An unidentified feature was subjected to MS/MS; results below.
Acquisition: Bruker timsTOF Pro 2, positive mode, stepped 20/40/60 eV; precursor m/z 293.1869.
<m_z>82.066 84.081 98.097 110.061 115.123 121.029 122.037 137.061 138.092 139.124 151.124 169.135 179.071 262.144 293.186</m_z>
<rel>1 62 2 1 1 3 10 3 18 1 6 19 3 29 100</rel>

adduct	[M+H]+
formula	C16H24N2O3
groups	amide; methoxy; secondary amine; benzene ring; piperidine
smiles	CNC1CCCN(C(=O)CCOc2ccccc2OC)C1
